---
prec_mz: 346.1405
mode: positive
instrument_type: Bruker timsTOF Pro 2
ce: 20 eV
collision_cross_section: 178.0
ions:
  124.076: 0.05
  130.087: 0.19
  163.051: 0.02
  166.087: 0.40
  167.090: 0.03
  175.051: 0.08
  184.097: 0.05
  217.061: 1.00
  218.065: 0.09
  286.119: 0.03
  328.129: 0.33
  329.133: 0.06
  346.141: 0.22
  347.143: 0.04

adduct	[M+H]+
formula	C17H19N3O5
smiles	O=C(O)CC1CCCN1C(=O)CCn1c(=O)[nH]c(=O)c2ccccc21
